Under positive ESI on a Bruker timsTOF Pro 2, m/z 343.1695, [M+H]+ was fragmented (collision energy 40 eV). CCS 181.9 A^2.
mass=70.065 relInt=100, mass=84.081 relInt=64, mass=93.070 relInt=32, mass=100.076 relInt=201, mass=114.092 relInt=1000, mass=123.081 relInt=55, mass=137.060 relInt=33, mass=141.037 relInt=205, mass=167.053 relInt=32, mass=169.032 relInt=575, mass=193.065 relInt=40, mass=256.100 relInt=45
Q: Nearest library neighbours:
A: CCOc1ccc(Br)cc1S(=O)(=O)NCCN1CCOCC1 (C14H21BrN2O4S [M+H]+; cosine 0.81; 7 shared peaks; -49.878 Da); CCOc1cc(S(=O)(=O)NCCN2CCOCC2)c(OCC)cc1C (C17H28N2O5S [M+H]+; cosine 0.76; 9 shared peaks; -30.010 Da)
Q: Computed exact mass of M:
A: 342.1613
Q: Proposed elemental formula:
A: C16H26N2O4S
Q: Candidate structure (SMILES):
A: O=S(=O)(NCCN1CCOCC1)c1cc(C)c(C)cc1OCC
Q: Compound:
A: 2-ethoxy-4,5-dimethyl-N-[2-(morpholin-4-yl)ethyl]benzene-1-sulfonamide
